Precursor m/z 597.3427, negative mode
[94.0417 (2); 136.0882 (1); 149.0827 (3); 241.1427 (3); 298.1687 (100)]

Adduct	[2M-H]-
Neutral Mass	299.1746
Formula	C16H21N5O
Fragments	298.1687 C16H20N5O-, 149.0827 C7H9N4-
Rdbe	9
Name	N-methyl-4-{[2-(1H-1,2,4-triazol-3-yl)piperidin-1-yl]methyl}benzamide
Smiles	CNC(=O)c1ccc(CN2CCCCC2c2nc[nH]n2)cc1
Instrument	Bruker timsTOF Pro 2
Collision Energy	60 eV
Ccs	232.3
